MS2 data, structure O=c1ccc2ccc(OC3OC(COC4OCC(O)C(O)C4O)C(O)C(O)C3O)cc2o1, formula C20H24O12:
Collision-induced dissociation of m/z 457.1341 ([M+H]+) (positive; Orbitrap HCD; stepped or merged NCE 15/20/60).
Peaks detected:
> moz:91.0541, I:4
> moz:107.0490, I:7
> moz:119.0491, I:8, label:C8H7O+
> moz:163.0391, I:100, label:C9H7O3+
> moz:325.0920, I:60, label:C15H17O8+
